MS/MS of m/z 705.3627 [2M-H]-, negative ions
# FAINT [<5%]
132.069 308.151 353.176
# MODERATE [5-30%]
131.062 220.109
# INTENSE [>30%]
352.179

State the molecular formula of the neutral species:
C19H23N5O2
Unsaturation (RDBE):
11
Functional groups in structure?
amide, benzene ring, imidazole, pyrazole
Compound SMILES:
C(Cn1c(C)nc2ccccc21)NC(=O)c1n[nH]c2c1CC(C)OC2C
Which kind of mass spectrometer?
Bruker timsTOF Pro 2
Collision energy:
40 eV
Collision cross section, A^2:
274.1
